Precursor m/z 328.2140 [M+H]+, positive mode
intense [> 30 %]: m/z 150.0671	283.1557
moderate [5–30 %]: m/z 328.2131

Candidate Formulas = C18H25N5O (+2.5 ppm), C14H30FNO6 (+3.1 ppm), C12H27F2N5O3 (-4.5 ppm), C13H25F4N5 (+6.5 ppm), C14H31ClFN3O2 (-6.6 ppm); 17 CHNOPSFCl formulas within 10 ppm
Formula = C18H25N5O
Neutral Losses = C2H7N (dimethylamine or ethylamine) to 283.1557
Smiles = Cc1ccc(C(CNC(=O)c2cnc(N(C)C)cn2)N(C)C)cc1
Instrument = Bruker timsTOF Pro 2
Collision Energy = 20 eV
Ccs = 185.5
